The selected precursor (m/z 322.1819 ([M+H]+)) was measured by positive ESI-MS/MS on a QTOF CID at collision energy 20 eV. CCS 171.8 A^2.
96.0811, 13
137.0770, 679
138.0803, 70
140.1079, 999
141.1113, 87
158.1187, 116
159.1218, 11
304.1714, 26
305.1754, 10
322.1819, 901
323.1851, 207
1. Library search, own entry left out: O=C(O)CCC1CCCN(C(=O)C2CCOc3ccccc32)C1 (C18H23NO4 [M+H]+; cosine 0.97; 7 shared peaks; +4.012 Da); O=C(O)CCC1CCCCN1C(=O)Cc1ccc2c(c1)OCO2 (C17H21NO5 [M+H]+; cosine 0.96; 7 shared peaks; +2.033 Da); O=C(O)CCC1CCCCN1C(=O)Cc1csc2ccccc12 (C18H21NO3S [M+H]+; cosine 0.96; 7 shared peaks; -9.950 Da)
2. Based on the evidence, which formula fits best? C18H24FNO3
3. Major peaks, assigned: 158.1187 C8H16NO2+; 140.1079 C8H14NO+; 137.0770 C9H10F+
4. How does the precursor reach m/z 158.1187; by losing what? C10H9FO
5. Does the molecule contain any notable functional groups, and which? carboxylic acid; amide; benzene ring; piperidine; aryl fluoride
6. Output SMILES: CC(C)(C(=O)N1CCCC(CCC(=O)O)C1)c1ccc(F)cc1
